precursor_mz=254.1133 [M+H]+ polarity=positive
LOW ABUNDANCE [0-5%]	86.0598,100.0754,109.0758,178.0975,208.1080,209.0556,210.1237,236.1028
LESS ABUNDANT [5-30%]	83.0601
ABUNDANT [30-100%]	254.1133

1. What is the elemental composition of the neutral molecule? C11H15N3O4
2. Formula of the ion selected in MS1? C11H16N3O4+
3. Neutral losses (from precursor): H2O (water) to 236.1028, CO2 (carbon dioxide) to 210.1237, C2H7N (dimethylamine or ethylamine) to 209.0556, CH2O2 (formic acid (or H2O + CO)) to 208.1080
4. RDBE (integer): 6
5. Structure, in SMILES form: O=C(O)C1OCC(=O)N(CC)C1c1ccnn1C
6. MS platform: Orbitrap ID-X
7. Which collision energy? NCE 20
